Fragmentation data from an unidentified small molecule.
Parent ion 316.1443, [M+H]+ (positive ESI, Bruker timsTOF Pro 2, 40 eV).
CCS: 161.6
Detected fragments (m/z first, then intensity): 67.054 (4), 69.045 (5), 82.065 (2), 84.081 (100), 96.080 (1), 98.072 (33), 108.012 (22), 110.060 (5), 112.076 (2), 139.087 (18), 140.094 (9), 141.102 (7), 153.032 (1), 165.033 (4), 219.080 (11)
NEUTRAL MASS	315.1365
PRECURSOR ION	C12H22N5O3S+
FRAGMENTS	219.080 C8H15N2O3S+, 139.087 C7H11N2O+, 108.012 C2H6NO2S+, 98.072 C4H8N3+, 84.081 C5H10N+
DIAGNOSTIC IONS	84.081 = tetrahydropyridinium (piperidine type)
FORMULA	C12H21N5O3S
RDBE	5
GROUPS	amide; sulfonamide; piperidine
SMILES	Cc1nc(C)n(C2CCCN(C(=O)CNS(C)(=O)=O)C2)n1
NAME	N-{2-[3-(3,5-dimethyl-1H-1,2,4-triazol-1-yl)piperidin-1-yl]-2-oxoethyl}methanesulfonamide
